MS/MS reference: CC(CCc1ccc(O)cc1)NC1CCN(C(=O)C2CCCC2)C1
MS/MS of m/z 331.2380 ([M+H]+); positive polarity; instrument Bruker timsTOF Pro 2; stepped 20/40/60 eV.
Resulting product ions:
(69.0698 98); (70.0650 137); (77.0384 71); (87.0916 205); (107.0495 803); (166.1231 93); (183.1495 191); (207.1492 21); (235.1808 131); (331.2386 999)
